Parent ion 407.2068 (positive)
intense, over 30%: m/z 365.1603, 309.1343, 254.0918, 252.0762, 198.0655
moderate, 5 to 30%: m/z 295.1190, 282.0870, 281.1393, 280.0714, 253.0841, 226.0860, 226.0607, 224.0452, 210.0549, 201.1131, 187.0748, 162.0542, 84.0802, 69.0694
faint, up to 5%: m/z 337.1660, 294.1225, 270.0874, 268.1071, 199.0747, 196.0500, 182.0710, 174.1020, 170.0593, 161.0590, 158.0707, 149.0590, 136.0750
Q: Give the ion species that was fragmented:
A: [M+H]+
Q: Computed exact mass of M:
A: 406.2005
Q: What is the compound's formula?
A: C23H26N4O3
Q: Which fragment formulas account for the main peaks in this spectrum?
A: 309.1343 C17H17N4O2+; 254.0918 C14H12N3O2+; 252.0762 C14H10N3O2+
Q: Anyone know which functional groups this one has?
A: amide, benzene ring, pyridine, pyrrolidine, pyrazole
Q: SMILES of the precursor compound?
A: CC1CCN(C(=O)c2cc(-c3ccc4c(c3)OCCO4)nc3c2cnn3C(C)C)C1
Q: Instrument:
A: Orbitrap ID-X
Q: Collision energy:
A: 60% (normalized)
